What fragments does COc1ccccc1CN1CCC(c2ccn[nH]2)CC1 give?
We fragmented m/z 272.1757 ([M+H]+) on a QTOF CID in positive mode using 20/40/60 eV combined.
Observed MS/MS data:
strong (>30%): 91.055 [C7H7+] 121.065 [C8H9O+] 272.176 [C16H22N3O+]
medium (5-30%): 93.070 [C7H9+]
weak (<5%): 65.039 [C5H5+] 77.039 [C6H5+] 150.103 [C8H12N3+]
Collision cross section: 162.3
